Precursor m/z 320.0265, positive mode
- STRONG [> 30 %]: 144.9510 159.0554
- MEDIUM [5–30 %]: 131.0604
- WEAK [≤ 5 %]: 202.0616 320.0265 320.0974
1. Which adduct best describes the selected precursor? [M+H]+
2. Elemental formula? C14H10ClN3O2S
3. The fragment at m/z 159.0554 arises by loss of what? C5H4ClNOS
4. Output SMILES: O=C(NCc1nccnc1-c1ccoc1)c1ccc(Cl)s1
5. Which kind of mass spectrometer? Orbitrap ID-X
6. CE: NCE 30
